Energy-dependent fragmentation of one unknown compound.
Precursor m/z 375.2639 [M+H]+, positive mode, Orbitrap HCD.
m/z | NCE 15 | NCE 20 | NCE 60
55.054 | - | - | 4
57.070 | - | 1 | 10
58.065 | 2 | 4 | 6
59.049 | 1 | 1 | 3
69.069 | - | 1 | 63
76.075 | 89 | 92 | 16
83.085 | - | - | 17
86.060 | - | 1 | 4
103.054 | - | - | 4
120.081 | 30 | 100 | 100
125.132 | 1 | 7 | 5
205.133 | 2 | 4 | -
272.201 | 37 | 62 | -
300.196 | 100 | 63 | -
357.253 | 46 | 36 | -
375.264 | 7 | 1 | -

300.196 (C19H26NO2+) dominates at low energy and 120.081 (C8H10N+) at high energy.
{"formula": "C22H34N2O3", "smiles": "CC(C)C1CCC(C(=O)NC(Cc2ccccc2)C(=O)NC(C)CO)CC1"}
